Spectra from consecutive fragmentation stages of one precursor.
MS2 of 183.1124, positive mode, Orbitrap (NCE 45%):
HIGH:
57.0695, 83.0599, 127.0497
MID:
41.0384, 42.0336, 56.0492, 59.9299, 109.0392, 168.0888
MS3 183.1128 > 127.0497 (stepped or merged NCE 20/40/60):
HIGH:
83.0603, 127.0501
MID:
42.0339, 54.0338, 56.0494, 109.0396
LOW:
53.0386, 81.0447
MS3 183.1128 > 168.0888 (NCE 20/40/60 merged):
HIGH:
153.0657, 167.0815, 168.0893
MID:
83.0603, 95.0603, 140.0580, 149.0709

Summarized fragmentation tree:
C9H15N2O2+ -(C4H8)-> C5H7N2O2+
C9H15N2O2+ -(CH3)-> C8H12N2O2+
adduct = [M+H]+
formula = C9H14N2O2
smiles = Cc1nn(CCC(=O)O)c(C)c1C
name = 3-(3,4,5-trimethyl-1H-pyrazol-1-yl)propanoic acid
